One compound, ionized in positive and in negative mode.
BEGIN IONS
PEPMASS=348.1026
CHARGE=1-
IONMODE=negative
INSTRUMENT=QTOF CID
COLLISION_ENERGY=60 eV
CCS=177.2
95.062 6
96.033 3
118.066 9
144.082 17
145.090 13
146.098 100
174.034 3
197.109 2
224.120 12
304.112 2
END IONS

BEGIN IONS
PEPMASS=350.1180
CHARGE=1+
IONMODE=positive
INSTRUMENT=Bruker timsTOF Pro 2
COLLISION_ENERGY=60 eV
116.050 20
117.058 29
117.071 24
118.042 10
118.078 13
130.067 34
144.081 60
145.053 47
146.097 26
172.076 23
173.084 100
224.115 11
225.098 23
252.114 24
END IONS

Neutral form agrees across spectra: 349.1099 from 348.1026 as [M-H]-, 349.1107 from 350.1180 as [M+H]+.
Neutral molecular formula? C16H19N3O4S. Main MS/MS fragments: from the [M+H]+ precursor, 173.084 C11H11NO+; 146.097 C10H12N+; 145.053 C9H7NO+; 144.081 C10H10N+; 117.058 C8H7N+. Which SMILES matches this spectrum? n1(C)ncc(C)c1S(=O)(=O)Nc1cc2c(cc1C(=O)O)CCCC2.
